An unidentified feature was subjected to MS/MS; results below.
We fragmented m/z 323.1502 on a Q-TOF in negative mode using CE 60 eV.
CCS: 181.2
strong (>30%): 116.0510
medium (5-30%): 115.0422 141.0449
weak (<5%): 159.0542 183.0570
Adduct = [M-H]-
Formula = C18H20N4O2
Smiles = Cn1cc(C2OCCCC2NC(=O)c2ccc3[nH]ccc3c2)cn1
